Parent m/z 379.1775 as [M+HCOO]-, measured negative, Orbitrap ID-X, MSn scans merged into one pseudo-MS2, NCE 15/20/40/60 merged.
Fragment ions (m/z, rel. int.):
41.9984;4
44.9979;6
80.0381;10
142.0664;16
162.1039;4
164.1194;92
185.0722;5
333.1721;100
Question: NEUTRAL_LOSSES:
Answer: CH2O2 (formic acid from the adduct) to 333.1721
Question: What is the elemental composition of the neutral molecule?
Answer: C20H22N4O
Question: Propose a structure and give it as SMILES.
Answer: O=C(c1ccc(-c2ccccc2)[nH]1)N1CCC(Cc2ncc[nH]2)CC1
